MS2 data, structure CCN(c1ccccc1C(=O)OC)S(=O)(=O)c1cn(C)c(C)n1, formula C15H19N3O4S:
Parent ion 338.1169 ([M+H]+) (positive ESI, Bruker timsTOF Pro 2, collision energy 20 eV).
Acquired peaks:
130.066;6 / 159.023;22 / 164.071;20 / 179.095;100 / 242.129;84 / 288.080;10 / 306.092;61 / 338.118;59
CCS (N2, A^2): 172.6
